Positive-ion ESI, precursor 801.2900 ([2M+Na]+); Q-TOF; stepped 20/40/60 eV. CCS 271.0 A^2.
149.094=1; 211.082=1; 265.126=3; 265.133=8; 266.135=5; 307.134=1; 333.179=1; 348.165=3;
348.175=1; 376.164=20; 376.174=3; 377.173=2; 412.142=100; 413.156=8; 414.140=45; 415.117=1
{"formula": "C20H24ClN3O3", "precursor_ion": "C40H48Cl2N6NaO6+", "smiles": "Cc1noc(Cl)c1CCC(=O)Nc1ccc(C(=O)N2CCCCCC2)cc1"}
